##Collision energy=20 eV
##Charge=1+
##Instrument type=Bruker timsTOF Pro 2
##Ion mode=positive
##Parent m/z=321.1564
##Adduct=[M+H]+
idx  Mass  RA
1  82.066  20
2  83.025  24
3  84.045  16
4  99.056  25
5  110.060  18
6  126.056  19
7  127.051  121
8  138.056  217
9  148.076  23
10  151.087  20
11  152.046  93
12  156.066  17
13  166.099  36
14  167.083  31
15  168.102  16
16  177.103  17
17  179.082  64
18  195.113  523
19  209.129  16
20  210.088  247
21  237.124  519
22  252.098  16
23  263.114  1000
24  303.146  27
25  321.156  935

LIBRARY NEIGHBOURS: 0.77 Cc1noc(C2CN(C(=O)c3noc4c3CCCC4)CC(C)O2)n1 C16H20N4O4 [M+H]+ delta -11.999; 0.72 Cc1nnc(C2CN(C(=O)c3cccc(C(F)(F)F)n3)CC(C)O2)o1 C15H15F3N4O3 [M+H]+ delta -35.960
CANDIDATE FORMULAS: C15H20N4O4 (+2.1 ppm), C16H16N8 (-2.1 ppm), C13H25N2O5P (-3.1 ppm); 31 CHNOPSFCl formulas within 10 ppm
FORMULA: C15H20N4O4
FRAGMENTS: 263.114 C12H15N4O3+; 237.124 C12H17N2O3+; 210.088 C9H12N3O3+; 195.113 C10H15N2O2+; 138.056 C7H8NO2+
GROUPS: amide; morpholine
SMILES: CCCc1cc(C(=O)N2CC(C)OC(c3nc(C)no3)C2)no1
